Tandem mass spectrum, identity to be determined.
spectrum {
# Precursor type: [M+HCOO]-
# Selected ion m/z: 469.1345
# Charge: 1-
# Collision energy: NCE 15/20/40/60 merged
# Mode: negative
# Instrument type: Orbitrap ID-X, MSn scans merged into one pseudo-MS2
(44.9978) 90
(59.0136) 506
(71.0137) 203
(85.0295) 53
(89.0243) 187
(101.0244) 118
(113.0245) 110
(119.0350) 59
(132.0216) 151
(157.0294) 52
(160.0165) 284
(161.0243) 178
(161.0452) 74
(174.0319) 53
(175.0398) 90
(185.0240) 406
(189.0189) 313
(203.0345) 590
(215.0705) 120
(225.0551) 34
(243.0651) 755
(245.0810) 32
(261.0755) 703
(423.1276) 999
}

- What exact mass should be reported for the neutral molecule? 424.1369
- Peak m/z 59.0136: C2H3O2-
- Deduce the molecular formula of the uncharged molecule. C20H24O10
- Compute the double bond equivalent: 9
- Structural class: Phenylpropanoids and polyketides > Coumarins and derivatives > Furanocoumarins
- Output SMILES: o1c(=O)ccc2cc3c(cc12)OC(C(C)(C)O)C3OC1OC(CO)C(O)C(O)C1O
